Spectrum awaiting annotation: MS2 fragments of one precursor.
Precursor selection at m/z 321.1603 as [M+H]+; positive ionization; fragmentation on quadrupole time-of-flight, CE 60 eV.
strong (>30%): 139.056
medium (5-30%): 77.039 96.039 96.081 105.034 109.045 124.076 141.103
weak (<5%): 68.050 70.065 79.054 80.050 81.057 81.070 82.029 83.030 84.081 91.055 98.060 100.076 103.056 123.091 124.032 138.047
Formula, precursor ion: C17H22FN2O3+. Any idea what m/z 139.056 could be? C8H8FO+. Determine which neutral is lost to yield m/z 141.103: C10H9FO2. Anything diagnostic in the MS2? 109.045 = fluorobenzyl, 91.055 = benzyl/tropylium, 84.081 = tetrahydropyridinium (piperidine type), 77.039 = phenyl. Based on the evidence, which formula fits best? C17H21FN2O3. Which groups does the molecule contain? amide; lactam; methoxy; benzene ring; piperidine; aryl fluoride. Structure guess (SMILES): COc1ccc(CCC(=O)N2CCCC3C(=O)NCC32)cc1F.
